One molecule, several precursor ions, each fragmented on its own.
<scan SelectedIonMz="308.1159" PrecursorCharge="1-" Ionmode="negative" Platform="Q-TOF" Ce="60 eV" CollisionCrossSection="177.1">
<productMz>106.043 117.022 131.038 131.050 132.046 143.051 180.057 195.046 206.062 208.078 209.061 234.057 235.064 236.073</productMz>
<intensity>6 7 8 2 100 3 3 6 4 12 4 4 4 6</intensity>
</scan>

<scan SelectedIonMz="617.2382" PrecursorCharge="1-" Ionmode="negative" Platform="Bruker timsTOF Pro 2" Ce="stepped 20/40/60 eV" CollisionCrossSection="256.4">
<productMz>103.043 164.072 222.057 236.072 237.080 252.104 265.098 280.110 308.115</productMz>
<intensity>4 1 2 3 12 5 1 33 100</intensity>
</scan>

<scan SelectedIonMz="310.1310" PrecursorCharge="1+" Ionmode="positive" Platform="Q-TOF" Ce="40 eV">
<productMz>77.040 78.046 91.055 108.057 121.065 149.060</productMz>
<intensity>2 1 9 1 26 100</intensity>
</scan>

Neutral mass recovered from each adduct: 309.1232 from 308.1159 as [M-H]-, 309.1227 from 617.2382 as [2M-H]-, 309.1237 from 310.1310 as [M+H]+.
formula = C16H15N5O2
fragments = from the [2M-H]- precursor, 308.115 C16H14N5O2-, 103.043 C7H5N-
name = 4-methoxy-2-methyl-N-[3-(1H-1,2,3,4-tetrazol-5-yl)phenyl]benzamide
smiles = COc1ccc(C(=O)Nc2cccc(-c3nnn[nH]3)c2)c(C)c1
